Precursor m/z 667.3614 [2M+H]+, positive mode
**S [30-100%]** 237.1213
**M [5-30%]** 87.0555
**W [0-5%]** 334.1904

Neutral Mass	333.1776
Formula	C14H22F3N5O
Smiles	CCc1nncn1CCNC(=O)NC1CCCC(C(F)(F)F)C1
Instrument	Bruker timsTOF Pro 2
Collision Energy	60 eV
Ccs	241.4
